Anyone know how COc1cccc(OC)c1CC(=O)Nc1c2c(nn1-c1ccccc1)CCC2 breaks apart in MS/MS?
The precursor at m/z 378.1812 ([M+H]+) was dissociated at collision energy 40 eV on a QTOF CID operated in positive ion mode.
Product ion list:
200.1188 100 C12H14N3+
151.0759 35 C9H11O2+
132.0687 31
183.0923 30 C12H11N2+
91.0545 8 C7H7+
173.1077 6
143.0734 6
93.0702 3 C7H9+
156.0813 3
121.0649 3 C8H9O+
123.0813 2 C8H11O+
378.1810 2 C22H24N3O3+
